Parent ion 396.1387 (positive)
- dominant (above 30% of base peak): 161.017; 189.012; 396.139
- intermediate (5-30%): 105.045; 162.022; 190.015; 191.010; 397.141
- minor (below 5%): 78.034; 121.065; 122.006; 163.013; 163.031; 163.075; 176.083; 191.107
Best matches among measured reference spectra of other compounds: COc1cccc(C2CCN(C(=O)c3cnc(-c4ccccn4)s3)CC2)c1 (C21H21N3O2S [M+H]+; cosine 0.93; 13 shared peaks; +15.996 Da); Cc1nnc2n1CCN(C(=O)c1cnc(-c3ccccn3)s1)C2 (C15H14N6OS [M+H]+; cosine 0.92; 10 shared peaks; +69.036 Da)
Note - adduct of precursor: [M+H]+
What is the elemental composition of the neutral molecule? C21H21N3O3S
Key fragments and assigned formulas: 191.107 C12H15O2+, 189.012 C9H5N2OS+, 163.075 C10H11O2+, 161.017 C8H5N2S+
Assign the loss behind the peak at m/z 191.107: C9H7N3OS
Substructures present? amide, methoxy, benzene ring, pyridine, pyrrolidine, thiazole
Structure, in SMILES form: COc1cc(OC)cc(C2CCN(C(=O)c3cnc(-c4ccccn4)s3)C2)c1
MS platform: Bruker timsTOF Pro 2
Collision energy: stepped 20/40/60 eV
Collision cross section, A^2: 202.1
